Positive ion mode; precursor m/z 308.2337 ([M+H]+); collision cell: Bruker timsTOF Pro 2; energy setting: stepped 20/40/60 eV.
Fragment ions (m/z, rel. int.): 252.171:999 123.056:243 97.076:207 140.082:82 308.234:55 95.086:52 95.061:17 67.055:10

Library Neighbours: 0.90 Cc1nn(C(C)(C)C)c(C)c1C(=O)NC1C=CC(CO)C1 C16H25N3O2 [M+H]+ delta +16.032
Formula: C17H29N3O2
Fragments: 252.171 C13H22N3O2+; 140.082 C6H10N3O+; 123.056 C6H7N2O+; 97.076 C5H9N2+; 95.086 C7H11+
Neutral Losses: C4H8 (butene) to 252.171
Smiles: Cc1nn(C(C)(C)C)c(C)c1C(=O)NC1CCC(CO)CC1
Name: 1-tert-butyl-3,5-dimethyl-N-[(1r,4r)-4-(hydroxymethyl)cyclohexyl]-1H-pyrazole-4-carboxamide
